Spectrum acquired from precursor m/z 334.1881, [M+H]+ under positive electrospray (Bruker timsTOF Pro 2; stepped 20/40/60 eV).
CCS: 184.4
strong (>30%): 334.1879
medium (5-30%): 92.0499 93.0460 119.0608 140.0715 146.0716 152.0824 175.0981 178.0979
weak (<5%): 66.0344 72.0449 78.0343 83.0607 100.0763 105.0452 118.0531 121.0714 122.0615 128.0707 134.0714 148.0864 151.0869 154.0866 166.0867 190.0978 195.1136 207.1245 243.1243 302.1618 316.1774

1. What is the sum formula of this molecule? C16H23N5O3
2. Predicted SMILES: COCc1cc(N2CC(N3CC(C(=O)N(C)C)CC3=O)C2)ncn1
